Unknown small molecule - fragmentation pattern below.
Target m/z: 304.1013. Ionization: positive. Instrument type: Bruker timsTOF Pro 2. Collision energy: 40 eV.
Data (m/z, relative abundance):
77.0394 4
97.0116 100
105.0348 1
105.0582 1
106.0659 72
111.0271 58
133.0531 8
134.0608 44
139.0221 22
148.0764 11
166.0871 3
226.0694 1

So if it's [M+H]+, the molecule itself is 304.1013 - 1.0073 = 303.0940 Da.
Accurate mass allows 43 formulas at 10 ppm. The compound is C16H17NO3S (+3.7 ppm, 9 rings plus double bonds).
Taking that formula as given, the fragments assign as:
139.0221 C7H7OS+, loss of C9H11NO2
134.0608 C8H8NO+, loss of C8H10O2S
111.0271 C6H7S+, loss of C10H11NO3
106.0659 C7H8N+, loss of C9H10O3S
97.0116 C5H5S+, loss of C11H13NO3
Fragment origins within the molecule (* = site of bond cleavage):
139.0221 *C(=O)CCc1ccsc1
111.0271 *CCc1ccsc1
106.0659 *Cc1ccccc1N*
97.0116 *Cc1ccsc1
All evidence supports C16H17NO3S with the connectivity COC(=O)Cc1ccccc1NC(=O)CCc1ccsc1.
